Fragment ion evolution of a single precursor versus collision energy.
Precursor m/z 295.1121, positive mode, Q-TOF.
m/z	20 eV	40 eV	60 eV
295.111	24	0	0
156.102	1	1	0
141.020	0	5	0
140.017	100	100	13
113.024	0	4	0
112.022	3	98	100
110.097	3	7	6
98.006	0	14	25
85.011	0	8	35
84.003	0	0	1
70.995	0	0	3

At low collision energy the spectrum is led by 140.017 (C6H6NOS+); at high energy, 112.022 (C5H6NS+) takes over.
ADDUCT	[M+H]+
FRAGMENTS	140.017 C6H6NOS+; 112.022 C5H6NS+; 98.006 C4H4NS+
FORMULA	C14H18N2O3S
NAME	2-[3-(1,3-thiazol-4-yl)propanoyl]-octahydrocyclopenta[c]pyrrole-1-carboxylic acid
SMILES	O=C(O)C1C2CCCC2CN1C(=O)CCc1cscn1
